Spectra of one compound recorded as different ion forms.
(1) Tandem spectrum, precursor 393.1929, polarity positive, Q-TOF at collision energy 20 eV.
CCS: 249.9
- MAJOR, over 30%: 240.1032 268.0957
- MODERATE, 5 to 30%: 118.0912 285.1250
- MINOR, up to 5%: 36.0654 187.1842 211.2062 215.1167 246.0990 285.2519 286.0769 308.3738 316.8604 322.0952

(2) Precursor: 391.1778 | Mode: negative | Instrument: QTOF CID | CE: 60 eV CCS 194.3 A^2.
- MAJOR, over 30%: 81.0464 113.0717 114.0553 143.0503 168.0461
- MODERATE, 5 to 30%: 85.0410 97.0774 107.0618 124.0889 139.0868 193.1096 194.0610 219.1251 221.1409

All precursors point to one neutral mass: 392.1856 from 393.1929 as [M+H]+, 392.1851 from 391.1778 as [M-H]-.
1. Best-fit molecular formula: C22H24N4O3
2. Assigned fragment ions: from the [M-H]- precursor, 221.1409 C11H17N4O-; 168.0461 C11H6NO-; 143.0503 C10H7O-; 113.0717 C5H9N2O-; 81.0464 C4H5N2-
3. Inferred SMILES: CC(NC(=O)C1CCCN1C(=O)c1ccc2ccccc2c1O)c1cnn(C)c1
